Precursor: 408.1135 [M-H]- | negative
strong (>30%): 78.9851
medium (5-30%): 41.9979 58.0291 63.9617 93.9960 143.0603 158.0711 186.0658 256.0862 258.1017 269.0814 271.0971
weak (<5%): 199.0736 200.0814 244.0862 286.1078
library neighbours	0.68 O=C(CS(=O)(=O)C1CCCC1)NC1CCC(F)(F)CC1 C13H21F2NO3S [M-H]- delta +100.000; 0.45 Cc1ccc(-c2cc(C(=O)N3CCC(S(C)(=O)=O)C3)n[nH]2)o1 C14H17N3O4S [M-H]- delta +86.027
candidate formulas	C20H19N5O3S (-0.2 ppm), C14H26F3NO5S2 (+0.8 ppm), C12H23N7O5S2 (+1.4 ppm), C15H19F4N5O2S (+3.0 ppm), C14H30Cl2FN3OS2 (+4.0 ppm); 83 CHNOPSFCl formulas within 5 ppm
formula	C20H19N5O3S
precursor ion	C20H18N5O3S-
fragments	58.0291 C2H4NO-, 41.9979 CNO-
diagnostic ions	41.9979 = cyanate
smiles	CC(=O)N1N=C(c2ccccc2NS(C)(=O)=O)CC1c1cccc2nccnc12
instrument	Orbitrap ID-X
collision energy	NCE 45
